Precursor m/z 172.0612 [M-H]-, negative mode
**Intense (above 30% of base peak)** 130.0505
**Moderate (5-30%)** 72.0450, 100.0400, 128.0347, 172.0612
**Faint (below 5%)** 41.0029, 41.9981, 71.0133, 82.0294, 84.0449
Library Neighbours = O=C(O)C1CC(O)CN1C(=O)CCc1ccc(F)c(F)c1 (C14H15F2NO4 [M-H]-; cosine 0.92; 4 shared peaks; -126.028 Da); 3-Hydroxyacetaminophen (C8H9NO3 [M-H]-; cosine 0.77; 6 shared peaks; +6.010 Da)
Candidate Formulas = C7H11NO4 (-1.9 ppm)
Formula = C7H11NO4
Diagnostic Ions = 41.9981 = cyanate
Smiles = CC(=O)N1CC(O)CC1C(=O)O
Instrument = Orbitrap ID-X
Collision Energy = NCE 20/30/60 merged
